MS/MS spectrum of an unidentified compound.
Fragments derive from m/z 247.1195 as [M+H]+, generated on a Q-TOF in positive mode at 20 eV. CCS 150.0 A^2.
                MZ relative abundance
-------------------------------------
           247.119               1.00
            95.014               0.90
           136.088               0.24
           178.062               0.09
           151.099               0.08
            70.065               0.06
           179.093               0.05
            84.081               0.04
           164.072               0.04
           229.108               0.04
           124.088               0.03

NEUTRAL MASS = 246.1117
PRECURSOR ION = C12H15N4O2+
FRAGMENTS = 151.099 C7H11N4+; 136.088 C7H10N3+; 95.014 C5H3O2+
DIAGNOSTIC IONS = 84.081 = tetrahydropyridinium (piperidine type)
FORMULA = C12H14N4O2
RDBE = 8
GROUPS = amide; piperidine; furan
SMILES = O=C(c1ccoc1)N1CCCCC1c1nc[nH]n1
